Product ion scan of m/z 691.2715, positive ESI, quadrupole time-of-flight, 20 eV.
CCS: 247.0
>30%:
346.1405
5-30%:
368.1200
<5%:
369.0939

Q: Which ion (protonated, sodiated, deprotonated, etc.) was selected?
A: [2M+H]+
Q: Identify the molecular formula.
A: C17H19N3O5
Q: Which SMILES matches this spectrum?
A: O=C(NC1COCC1Oc1cn[nH]c1)c1cccc2c1OCCCO2
